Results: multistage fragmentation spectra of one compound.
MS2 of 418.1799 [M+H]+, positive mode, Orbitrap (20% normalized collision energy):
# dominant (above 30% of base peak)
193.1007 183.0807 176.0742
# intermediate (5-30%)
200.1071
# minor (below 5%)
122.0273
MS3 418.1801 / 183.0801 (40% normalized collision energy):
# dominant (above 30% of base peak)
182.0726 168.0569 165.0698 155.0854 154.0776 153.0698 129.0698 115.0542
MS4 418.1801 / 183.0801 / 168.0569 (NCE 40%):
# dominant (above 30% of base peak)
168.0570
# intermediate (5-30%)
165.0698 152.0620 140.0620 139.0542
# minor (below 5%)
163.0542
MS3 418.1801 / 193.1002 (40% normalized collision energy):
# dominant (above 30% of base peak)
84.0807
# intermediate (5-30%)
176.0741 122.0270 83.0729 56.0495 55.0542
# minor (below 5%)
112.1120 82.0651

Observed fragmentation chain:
C21H28N3O4S+, minus C14H11NO2 gives C7H17N2O2S+
Based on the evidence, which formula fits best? C21H27N3O4S. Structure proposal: CCS(=O)(=O)N1CCC(NC(=O)NCc2cccc(Oc3ccccc3)c2)CC1.
